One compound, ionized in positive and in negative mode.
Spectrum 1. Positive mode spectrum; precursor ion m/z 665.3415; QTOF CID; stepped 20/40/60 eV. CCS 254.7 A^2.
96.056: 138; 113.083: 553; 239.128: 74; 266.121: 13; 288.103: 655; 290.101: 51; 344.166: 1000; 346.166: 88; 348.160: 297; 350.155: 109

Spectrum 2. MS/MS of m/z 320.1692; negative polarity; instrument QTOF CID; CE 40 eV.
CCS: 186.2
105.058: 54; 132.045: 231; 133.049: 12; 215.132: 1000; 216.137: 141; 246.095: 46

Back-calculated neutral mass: 321.1761 from 665.3415 as [2M+Na]+; 321.1765 from 320.1692 as [M-H]-.
formula: C18H27NO2S
fragments: from the [M-H]- precursor, 246.095 C14H16NOS-; 215.132 C14H17NO-; 132.045 C8H6NO-; 105.058 C7H7N-
smiles: CC(C)(C)S(=O)Cc1cccc(NC(=O)C2CCCCC2)c1
